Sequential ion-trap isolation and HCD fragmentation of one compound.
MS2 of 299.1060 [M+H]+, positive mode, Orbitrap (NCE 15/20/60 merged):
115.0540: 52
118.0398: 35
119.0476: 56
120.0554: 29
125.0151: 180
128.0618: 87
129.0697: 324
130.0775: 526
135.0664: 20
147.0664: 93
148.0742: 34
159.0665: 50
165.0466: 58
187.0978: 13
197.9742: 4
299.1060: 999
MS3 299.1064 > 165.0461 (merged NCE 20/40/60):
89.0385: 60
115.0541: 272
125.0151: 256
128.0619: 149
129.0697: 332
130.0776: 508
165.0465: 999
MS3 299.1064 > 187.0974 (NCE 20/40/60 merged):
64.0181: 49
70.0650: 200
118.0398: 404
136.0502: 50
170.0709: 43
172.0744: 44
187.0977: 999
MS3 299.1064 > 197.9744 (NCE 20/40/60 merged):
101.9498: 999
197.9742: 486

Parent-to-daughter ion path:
C16H16ClN4+ -(C6H6N4)-> C10H10Cl+
C16H16ClN4+ -(C6H5Cl)-> C10H11N4+
{"formula": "C16H15ClN4", "smiles": "Clc1ccc(C2CCCN2c2ncnc3[nH]ccc23)cc1"}
